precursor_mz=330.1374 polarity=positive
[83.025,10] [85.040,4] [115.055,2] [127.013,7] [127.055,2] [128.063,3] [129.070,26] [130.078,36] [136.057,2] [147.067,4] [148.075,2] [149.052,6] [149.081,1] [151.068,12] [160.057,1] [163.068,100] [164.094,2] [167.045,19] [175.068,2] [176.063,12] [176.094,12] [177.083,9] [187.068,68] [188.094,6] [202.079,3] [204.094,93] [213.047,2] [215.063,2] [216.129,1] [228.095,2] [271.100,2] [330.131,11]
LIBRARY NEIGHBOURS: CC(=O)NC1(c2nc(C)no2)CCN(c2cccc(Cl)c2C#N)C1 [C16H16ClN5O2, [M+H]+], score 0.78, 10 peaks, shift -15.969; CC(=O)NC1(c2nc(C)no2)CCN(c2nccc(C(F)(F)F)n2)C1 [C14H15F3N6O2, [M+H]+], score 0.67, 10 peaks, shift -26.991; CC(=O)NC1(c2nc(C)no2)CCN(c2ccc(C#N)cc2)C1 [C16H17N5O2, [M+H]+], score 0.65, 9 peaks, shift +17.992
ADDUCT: [M+H]+
CANDIDATE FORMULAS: C16H16FN5O2 (+4.0 ppm), C9H24N5O4PS (+4.4 ppm), C11H25ClN3O4P (+9.1 ppm); 44 CHNOPSFCl formulas within 10 ppm
FORMULA: C16H16FN5O2
PRECURSOR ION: C16H17FN5O2+
FRAGMENTS: 204.094 C11H11FN3+; 202.079 C11H9FN3+; 187.068 C11H8FN2+; 177.083 C10H10FN2+; 163.068 C9H8FN2+; 151.068 C8H8FN2+; 149.052 C8H6FN2+; 85.040 C3H5N2O+
SMILES: CC(=O)NC1(c2nc(C)no2)CCN(c2ccc(F)cc2C#N)C1
NAME: N-[1-(2-cyano-4-fluorophenyl)-3-(3-methyl-1,2,4-oxadiazol-5-yl)pyrrolidin-3-yl]acetamide
INSTRUMENT: Bruker timsTOF Pro 2
COLLISION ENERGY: 40 eV
CCS: 173.8
